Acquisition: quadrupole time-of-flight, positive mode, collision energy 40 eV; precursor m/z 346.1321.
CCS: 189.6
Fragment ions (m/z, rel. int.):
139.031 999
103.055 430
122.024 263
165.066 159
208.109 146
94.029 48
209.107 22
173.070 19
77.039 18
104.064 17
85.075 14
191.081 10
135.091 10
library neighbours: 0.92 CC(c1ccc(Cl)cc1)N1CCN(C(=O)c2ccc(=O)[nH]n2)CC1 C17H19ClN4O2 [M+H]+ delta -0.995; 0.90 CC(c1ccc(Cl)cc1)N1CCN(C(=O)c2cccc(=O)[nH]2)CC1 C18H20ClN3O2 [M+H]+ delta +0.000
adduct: [M+H]+
formula: C18H20ClN3O2
fragments: 139.031 C8H8Cl+, 122.024 C6H4NO2+, 103.055 C8H7+
rdbe: 10
smiles: O=c1cc(C(=O)N2CCN(C(C)c3ccc(Cl)cc3)CC2)cc[nH]1
name: 4-{4-[1-(4-chlorophenyl)ethyl]piperazine-1-carbonyl}-1,2-dihydropyridin-2-one
